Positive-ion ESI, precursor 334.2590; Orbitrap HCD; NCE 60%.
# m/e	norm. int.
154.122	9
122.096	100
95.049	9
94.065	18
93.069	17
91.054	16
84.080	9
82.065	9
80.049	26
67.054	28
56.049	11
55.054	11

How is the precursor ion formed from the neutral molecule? [M+H]+
State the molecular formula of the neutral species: C18H31N5O
Structural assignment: C1CCCC1n1cc(CN2CCC(NC3CCOCC3)CC2)nn1
